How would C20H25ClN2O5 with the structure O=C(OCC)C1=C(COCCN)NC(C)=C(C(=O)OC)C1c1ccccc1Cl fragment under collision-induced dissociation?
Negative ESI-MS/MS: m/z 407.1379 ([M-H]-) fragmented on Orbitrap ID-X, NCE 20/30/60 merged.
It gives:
111.0005;29(C6H4Cl-) 295.1285;100(C14H19N2O5-) 371.1197;52
375.1110;26(C19H20ClN2O4-)
